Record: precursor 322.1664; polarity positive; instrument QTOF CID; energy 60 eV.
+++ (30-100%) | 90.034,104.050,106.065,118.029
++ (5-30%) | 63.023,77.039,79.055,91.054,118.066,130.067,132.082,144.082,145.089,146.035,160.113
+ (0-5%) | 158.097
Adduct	[M+H]+
Formula	C18H19N5O
Smiles	c1c(C(=O)NC2CCN(c3ccccc3)CC2)ccc2[nH]nnc12
